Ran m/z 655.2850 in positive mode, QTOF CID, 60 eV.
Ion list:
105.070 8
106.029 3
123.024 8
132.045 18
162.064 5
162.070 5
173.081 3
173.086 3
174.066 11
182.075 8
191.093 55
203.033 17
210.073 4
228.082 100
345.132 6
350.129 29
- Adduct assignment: [2M+H]+
- Determine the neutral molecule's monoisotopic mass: 327.1383
- So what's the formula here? C18H18FN3O2
- Which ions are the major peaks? 228.082 C14H11FNO+; 174.066 C9H8N3O+; 132.045 C8H6NO+; 123.024 C7H4FO+
- Output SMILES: O=C(NCc1cccc(NC(=O)c2cccc(F)c2)c1)NC1CC1
